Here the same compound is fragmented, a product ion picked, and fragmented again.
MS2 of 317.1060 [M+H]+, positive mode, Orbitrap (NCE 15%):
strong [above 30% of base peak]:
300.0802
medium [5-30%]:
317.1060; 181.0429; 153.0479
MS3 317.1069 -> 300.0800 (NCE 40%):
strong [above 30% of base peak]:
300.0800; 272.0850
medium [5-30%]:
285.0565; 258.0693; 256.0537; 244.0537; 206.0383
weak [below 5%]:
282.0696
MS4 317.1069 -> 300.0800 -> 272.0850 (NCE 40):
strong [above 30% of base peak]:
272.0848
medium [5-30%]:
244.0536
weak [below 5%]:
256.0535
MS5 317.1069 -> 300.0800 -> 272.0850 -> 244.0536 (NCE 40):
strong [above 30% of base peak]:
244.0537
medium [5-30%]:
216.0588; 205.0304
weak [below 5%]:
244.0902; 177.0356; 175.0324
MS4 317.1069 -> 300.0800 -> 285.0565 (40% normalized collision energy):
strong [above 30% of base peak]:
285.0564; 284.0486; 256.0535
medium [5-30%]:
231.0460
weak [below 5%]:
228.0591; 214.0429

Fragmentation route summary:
C15H17N4O2S+ -(H3N)-> C15H14N3O2S+ -(CO)-> C14H14N3OS+ -(C2H4)-> C12H10N3OS+
C15H17N4O2S+ -(H3N)-> C15H14N3O2S+ -(CH3)-> C14H11N3O2S+
{"formula": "C15H16N4O2S", "smiles": "Cc1cc(C)nc(SCC(=O)Nc2oc(C)c(C)c2C#N)n1"}
